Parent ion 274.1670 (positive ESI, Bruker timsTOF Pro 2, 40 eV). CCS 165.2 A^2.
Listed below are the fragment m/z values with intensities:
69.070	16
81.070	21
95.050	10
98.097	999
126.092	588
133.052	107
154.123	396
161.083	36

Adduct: [M+H]+
Formula: C14H19N5O
Smiles: N#Cc1nccnc1NCCCN1CCCCCC1=O
Name: 3-{[3-(2-oxoazepan-1-yl)propyl]amino}pyrazine-2-carbonitrile
